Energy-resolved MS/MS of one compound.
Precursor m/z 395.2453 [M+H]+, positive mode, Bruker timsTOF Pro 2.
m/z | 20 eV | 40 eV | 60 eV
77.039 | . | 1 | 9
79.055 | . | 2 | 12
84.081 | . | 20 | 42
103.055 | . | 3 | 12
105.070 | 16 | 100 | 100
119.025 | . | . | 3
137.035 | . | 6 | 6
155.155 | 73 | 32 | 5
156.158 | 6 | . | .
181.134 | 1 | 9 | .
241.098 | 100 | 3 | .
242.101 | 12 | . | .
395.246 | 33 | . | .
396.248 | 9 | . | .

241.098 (C14H13N2O2+) is most intense at low collision energy but is overtaken by 105.070 (C8H9+) at high collision energy.
Determine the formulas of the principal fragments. 241.098 C14H13N2O2+; 155.155 C9H19N2+; 105.070 C8H9+; 103.055 C8H7+; 84.081 C5H10N+; 79.055 C6H7+. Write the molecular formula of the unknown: C23H30N4O2. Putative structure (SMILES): O=C(Nc1ccc(OCCc2ccccc2)nc1)N1CCC(CN2CCCC2)C1. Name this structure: N-[6-(2-phenylethoxy)pyridin-3-yl]-3-[(pyrrolidin-1-yl)methyl]pyrrolidine-1-carboxamide.
